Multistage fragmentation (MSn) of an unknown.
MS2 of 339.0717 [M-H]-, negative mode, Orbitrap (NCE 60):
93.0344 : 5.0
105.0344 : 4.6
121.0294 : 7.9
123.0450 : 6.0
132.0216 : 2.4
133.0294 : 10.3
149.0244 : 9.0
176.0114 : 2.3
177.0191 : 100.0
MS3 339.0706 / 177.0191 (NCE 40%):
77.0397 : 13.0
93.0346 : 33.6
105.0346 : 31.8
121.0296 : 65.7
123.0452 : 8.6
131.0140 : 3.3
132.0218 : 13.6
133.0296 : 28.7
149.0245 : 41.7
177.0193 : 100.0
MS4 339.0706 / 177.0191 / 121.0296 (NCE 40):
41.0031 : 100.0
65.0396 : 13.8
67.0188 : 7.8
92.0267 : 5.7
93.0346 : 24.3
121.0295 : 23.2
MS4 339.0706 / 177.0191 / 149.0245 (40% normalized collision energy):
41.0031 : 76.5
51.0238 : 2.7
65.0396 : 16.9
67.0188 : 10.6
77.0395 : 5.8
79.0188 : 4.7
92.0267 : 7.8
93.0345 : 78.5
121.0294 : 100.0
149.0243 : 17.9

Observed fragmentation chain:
C15H15O9-, minus C6H10O5 gives C9H5O4-, minus C2O2 gives C7H5O2-
C15H15O9-, minus C6H10O5 gives C9H5O4-, minus CO gives C8H5O3-
formula: C15H16O9
np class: Shikimates and Phenylpropanoids; Coumarins
smiles: O=c1ccc2ccc(O)c(OC3OC(CO)C(O)C(O)C3O)c2o1
name: Daphnetin-8-glucoside
